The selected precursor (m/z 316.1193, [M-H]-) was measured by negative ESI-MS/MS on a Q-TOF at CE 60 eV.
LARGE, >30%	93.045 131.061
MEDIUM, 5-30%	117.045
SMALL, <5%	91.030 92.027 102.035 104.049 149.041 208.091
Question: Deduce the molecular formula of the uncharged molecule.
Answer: C18H15N5O
Question: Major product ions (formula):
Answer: 131.061 C8H7N2-; 117.045 C7H5N2-; 93.045 C5H5N2-
Question: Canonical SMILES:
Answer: Cc1c(C#N)cccc1NC(=O)c1cnn(-c2ccccn2)c1C
Question: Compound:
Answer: N-(3-cyano-2-methylphenyl)-5-methyl-1-(pyridin-2-yl)-1H-pyrazole-4-carboxamide
